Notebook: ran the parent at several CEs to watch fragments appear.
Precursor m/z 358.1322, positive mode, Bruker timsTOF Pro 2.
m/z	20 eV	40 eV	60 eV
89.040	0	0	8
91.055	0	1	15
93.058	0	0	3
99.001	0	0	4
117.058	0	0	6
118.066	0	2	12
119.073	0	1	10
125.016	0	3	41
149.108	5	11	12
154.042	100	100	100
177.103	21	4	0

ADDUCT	[M+H]+
FORMULA	C19H20ClN3O2
SMILES	Cc1c(Cl)cccc1NCC(=O)N1c2ccccc2NC(=O)C1(C)C
